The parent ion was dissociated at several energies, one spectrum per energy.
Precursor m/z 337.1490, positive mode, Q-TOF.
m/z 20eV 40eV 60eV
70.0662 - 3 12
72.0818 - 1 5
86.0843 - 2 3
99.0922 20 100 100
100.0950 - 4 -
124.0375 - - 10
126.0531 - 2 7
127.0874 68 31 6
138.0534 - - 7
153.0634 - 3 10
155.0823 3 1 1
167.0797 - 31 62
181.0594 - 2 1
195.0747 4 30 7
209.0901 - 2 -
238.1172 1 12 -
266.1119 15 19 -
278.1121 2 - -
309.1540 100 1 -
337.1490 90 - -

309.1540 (C12H20F3N4O2+) dominates at low energy and 99.0922 (C5H11N2+) at high energy.
ADDUCT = [M+H]+
FORMULA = C13H19F3N4O3
SMILES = CN1CCN(CC(=O)N2CCN(CC(F)(F)F)C(=O)C2)CC1=O
